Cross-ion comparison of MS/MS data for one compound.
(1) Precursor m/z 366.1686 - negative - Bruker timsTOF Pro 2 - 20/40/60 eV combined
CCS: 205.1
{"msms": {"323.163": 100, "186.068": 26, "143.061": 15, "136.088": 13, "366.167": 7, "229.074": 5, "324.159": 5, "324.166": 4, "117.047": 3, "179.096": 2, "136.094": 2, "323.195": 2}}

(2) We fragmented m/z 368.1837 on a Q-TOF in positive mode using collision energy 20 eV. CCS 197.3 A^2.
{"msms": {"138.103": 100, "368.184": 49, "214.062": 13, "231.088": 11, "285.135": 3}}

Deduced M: 367.1759 from 366.1686 as [M-H]-; 367.1764 from 368.1837 as [M+H]+.
Question: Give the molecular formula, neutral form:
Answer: C18H21N7O2
Question: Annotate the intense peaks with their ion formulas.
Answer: from the [M-H]- precursor, 323.163 C17H19N6O-, 229.074 C11H9N4O2-, 186.068 C10H8N3O-, 143.061 C9H7N2-, 136.088 C7H10N3-
Question: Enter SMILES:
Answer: Cc1nnc(C(NC(=O)c2cc(C(N)=O)n(-c3ccccc3)n2)C(C)C)[nH]1
Question: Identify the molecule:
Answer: N3-[2-methyl-1-(5-methyl-4H-1,2,4-triazol-3-yl)propyl]-1-phenyl-1H-pyrazole-3,5-dicarboxamide
